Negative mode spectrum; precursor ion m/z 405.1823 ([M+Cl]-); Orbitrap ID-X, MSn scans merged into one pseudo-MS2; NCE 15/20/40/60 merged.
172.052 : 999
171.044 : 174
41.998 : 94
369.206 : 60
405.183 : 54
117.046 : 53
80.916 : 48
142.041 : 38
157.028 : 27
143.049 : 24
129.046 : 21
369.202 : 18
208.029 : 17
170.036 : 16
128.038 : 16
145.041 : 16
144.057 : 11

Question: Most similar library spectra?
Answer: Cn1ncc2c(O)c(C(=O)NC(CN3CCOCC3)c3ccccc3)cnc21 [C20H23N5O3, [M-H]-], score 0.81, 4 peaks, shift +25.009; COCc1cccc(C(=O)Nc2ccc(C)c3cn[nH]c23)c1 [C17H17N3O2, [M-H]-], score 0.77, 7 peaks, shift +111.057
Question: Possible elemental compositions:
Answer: C19H26N6O2 (+3.2 ppm), C11H31ClN10S (-3.6 ppm), C11H30N8O4S (+4.9 ppm); 25 CHNOPSFCl formulas within 5 ppm
Question: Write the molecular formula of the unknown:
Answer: C19H26N6O2
Question: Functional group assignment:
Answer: urea; benzene ring; piperidine; pyrazole
Question: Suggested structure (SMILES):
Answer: CCN1CCN(C2CCN(C(=O)Nc3ccc(C)c4cn[nH]c34)CC2)C1=O
